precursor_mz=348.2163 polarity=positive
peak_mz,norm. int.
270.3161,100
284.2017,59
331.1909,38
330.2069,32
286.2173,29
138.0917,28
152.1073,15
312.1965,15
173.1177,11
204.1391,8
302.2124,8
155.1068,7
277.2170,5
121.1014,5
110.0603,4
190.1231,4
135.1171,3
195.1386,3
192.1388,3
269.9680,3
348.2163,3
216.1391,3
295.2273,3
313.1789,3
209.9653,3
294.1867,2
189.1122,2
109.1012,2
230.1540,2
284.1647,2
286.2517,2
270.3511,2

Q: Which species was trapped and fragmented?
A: [M+NH4]+
Q: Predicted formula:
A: C20H26O4
Q: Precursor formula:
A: C20H30NO4+
Q: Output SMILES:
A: CC(C)(O)c1ccc2c(c1)C(=O)CC1C(C)(C(=O)O)CCCC21C
Q: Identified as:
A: 15-Hydroxy-7-oxodehydroabietic acid
Q: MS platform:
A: Orbitrap ID-X
Q: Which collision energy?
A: NCE 20%
